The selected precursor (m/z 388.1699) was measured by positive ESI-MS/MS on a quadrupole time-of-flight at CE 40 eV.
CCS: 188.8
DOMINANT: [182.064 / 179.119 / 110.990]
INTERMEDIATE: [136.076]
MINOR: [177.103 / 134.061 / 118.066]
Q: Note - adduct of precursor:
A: [M+H]+
Q: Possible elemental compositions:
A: C20H25N3O3S (+2.5 ppm), C14H28Cl2FN5O2 (+5.7 ppm), C15H23F2N7OS (-6.9 ppm), C18H24F3N3OS (+8.8 ppm); 95 CHNOPSFCl formulas within 10 ppm
Q: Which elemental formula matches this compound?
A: C20H25N3O3S
Q: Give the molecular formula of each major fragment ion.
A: 182.064 C9H12NOS+; 179.119 C10H15N2O+; 136.076 C8H10NO+; 110.990 C5H3OS+
Q: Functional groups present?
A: amide; phenol; aniline nitrogen; benzene ring; piperazine; thiophene
Q: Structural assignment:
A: CC(C)C(NC(=O)c1cccs1)C(=O)N1CCN(c2ccccc2O)CC1
Q: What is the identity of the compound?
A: N-{1-[4-(2-hydroxyphenyl)piperazin-1-yl]-3-methyl-1-oxobutan-2-yl}thiophene-2-carboxamide
